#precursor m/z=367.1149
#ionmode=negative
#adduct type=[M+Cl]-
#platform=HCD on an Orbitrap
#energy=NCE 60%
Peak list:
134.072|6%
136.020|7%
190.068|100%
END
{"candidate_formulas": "C14H27F3OS2 (-0.1 ppm), C11H26ClFN4O2S (+1.8 ppm), C17H18F2N4O (+1.9 ppm), C10H26FN4O3PS (+2.3 ppm), C15H23F2N2O2P (-3.1 ppm); 24 CHNOPSFCl formulas within 5 ppm", "formula": "C17H18F2N4O", "fragments": "190.068 C11H9FNO-; 136.020 C7H3FNO-; 134.072 C7H8N3-", "smiles": "Cc1ccc(N2CCCC(C(=O)Nc3ccc(F)cc3F)C2)nn1"}
